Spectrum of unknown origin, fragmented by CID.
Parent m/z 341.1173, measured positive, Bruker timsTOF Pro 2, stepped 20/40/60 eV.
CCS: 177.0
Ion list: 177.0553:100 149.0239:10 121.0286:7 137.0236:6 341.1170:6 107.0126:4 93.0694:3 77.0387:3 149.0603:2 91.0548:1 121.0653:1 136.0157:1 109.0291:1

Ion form [M+H]+; neutral M computed as 341.1173 - 1.0073 = 340.1100.
Of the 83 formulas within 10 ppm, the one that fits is C15H20N2O5S (+2.1 ppm, RDBE 7).
Breaking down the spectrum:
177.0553 C10H9O3+, loss of C5H12N2O2S
149.0239 C8H5O3+, loss of C7H16N2O2S
137.0236 C7H5O3+, loss of C8H16N2O2S
121.0286 C7H5O2+, loss of C8H16N2O3S
107.0126 C6H3O2+, loss of C9H18N2O3S
93.0694 C7H9+, loss of C8H12N2O5S
Fragment-to-structure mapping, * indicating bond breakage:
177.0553 *C(=O)c1ccc2c(c1)OCCCO2
Taken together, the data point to N1(C(=O)c2ccc3c(c2)OCCCO3)CCN(S(C)(=O)=O)CC1 (C15H20N2O5S).
